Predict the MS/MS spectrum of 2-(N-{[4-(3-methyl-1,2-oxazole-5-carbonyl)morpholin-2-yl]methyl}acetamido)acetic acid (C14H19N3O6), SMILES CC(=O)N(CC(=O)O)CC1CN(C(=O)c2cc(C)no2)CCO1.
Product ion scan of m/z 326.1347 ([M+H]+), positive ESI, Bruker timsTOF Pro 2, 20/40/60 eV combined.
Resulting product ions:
Mass,height
284.124,100
238.119,26
114.055,24
110.024,19
326.135,14
154.051,11
153.066,10
82.029,8
